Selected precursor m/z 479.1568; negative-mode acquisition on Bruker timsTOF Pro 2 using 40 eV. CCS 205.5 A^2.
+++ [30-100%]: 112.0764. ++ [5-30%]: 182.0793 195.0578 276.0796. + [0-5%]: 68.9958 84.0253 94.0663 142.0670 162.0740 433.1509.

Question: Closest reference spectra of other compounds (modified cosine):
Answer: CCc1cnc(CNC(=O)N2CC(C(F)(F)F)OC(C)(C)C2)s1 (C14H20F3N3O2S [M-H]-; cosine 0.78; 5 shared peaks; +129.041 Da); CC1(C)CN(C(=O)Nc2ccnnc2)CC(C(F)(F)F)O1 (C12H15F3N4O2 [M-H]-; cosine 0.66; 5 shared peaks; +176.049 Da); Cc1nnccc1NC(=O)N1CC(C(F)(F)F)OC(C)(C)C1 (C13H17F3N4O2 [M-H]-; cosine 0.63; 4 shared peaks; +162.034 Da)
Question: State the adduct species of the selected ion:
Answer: [M+HCOO]-
Question: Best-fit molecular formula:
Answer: C20H26ClF3N2O3
Question: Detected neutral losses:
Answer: CH2O2 (formic acid from the adduct) to 433.1509
Question: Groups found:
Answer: urea; benzene ring; morpholine; trifluoromethyl; aryl chloride
Question: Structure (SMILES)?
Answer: C1N(C(=O)NCC2(c3cccc(Cl)c3)CCOCC2)CC(C(F)(F)F)OC1(C)C
